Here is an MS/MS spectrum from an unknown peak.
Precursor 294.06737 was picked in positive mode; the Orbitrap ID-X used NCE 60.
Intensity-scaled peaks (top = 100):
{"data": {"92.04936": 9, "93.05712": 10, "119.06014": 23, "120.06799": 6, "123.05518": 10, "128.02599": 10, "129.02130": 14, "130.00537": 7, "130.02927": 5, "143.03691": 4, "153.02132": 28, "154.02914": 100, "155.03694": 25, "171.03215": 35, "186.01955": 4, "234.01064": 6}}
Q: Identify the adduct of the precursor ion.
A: [M+H]+
Q: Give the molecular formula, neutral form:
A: C10H16ClN3O3S
Q: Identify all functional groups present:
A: methoxy; aniline nitrogen; sulfonamide; pyridine; aryl chloride
Q: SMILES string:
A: CCNc1ncc(S(=O)(=O)NCCOC)cc1Cl
